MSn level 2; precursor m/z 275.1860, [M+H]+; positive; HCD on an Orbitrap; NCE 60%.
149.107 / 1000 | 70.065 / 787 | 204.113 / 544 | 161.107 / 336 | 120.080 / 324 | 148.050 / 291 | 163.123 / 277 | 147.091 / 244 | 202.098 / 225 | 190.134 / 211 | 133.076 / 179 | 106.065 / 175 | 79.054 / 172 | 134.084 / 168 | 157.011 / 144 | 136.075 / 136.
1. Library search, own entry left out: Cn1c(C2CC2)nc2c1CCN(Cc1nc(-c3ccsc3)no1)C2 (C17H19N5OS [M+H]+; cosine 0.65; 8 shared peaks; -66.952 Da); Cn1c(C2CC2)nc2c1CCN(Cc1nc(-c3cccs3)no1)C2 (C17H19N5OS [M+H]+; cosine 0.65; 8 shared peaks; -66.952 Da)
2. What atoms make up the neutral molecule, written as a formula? C15H22N4O
3. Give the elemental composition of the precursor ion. C15H23N4O+
4. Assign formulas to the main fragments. 204.113 C11H14N3O+, 161.107 C10H13N2+, 149.107 C9H13N2+, 120.080 C8H10N+, 70.065 C4H8N+
5. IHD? 7
6. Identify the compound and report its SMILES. C=CCNC(=O)CN1CCc2ccnc(N(C)C)c2C1
